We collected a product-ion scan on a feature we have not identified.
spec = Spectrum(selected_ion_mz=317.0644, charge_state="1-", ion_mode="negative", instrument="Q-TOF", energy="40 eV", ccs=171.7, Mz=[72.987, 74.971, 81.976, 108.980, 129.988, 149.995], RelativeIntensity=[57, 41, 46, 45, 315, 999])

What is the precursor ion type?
[M-H]-
Ion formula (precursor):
C10H11F2N6O2S-
Which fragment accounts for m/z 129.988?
C3HFN3S-
Assign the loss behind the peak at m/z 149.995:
C7H9N3O2
What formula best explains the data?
C10H12F2N6O2S
Rings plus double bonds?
7
Annotation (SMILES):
Cc1noc(C(C)(C)NC(=O)Nc2nnc(C(F)F)s2)n1
